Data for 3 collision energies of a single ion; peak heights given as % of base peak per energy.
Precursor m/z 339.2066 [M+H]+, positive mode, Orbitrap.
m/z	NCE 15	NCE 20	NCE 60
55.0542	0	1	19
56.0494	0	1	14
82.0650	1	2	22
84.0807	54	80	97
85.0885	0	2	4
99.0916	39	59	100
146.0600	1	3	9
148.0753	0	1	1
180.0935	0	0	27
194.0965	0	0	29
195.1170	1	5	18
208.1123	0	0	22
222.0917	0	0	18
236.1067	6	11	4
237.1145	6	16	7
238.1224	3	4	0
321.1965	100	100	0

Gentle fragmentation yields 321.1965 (C21H25N2O+) as the main ion, while stronger fragmentation makes 99.0916 (C5H11N2+) the main ion.
Fragments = 321.1965 C21H25N2O+, 237.1145 C16H15NO+, 236.1067 C16H14NO+, 222.0917 C15H12NO+, 208.1123 C15H14N+, 195.1170 C15H15+, 194.0965 C14H12N+, 180.0935 C14H12+
Formula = C21H26N2O2
Smiles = Cc1cccc(C(O)(C(=O)NN2CCCCC2)c2cccc(C)c2)c1
